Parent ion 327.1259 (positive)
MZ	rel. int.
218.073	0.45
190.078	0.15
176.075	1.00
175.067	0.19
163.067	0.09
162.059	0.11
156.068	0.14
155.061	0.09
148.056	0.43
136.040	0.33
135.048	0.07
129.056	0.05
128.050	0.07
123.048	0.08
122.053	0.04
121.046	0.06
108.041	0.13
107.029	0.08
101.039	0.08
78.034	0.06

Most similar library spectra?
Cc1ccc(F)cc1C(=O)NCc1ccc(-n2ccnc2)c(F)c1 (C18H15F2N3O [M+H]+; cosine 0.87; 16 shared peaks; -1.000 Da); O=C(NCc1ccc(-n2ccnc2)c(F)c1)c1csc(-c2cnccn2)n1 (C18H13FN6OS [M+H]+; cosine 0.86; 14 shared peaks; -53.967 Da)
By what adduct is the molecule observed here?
[M+H]+
Give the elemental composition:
C17H15FN4O2
Main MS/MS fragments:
218.073 C11H9FN3O+; 176.075 C10H9FN2+; 136.040 C7H6NO2+
Report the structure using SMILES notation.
Cn1cccc(C(=O)NCc2ccc(-n3ccnc3)c(F)c2)c1=O
MS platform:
Bruker timsTOF Pro 2
Collision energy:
60 eV
CCS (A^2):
185.8
